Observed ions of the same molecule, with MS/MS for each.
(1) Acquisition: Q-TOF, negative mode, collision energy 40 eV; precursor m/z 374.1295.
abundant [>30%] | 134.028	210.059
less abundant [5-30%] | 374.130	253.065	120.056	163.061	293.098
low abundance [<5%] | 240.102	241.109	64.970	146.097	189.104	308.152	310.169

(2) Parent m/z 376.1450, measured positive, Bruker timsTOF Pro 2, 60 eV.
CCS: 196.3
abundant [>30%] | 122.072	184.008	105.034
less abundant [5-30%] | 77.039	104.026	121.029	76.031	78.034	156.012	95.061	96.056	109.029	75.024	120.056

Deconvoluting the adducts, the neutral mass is 375.1368 from 374.1295 as [M-H]-, 375.1377 from 376.1450 as [M+H]+.
- Which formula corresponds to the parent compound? C17H21N5O3S
- Formula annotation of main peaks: from the [M-H]- precursor, 253.065 C11H13N2O3S-, 210.059 C10H12NO2S-, 163.061 C7H7N4O-, 134.028 C4H8NO2S-, 120.056 C6H6N3-
- Write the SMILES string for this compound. O=C(NC1CCc2ncnn2C1)c1cccc(S(=O)(=O)NCC2CC2)c1
